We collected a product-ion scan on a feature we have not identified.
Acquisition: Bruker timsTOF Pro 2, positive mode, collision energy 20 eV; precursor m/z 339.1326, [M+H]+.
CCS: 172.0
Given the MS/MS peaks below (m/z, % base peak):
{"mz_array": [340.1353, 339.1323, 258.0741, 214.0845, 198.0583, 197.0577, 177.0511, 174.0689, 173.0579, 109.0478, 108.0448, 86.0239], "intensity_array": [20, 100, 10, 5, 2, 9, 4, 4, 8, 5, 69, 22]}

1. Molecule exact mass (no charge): 338.1242
2. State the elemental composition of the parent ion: C17H18F3N2O2+
3. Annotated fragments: 258.0741 C12H11F3NO2+, 108.0448 C6H6NO+, 86.0239 C3H4NO2+
4. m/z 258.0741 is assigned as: C12H11F3NO2+
5. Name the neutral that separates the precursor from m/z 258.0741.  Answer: C5H7N
6. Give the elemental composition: C17H17F3N2O2
7. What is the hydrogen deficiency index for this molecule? 9
8. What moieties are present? amide, alcohol, benzene ring, pyrrolidine, trifluoromethyl
9. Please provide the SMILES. Cn1cccc1C(=O)N1CC(O)CC1c1cccc(C(F)(F)F)c1
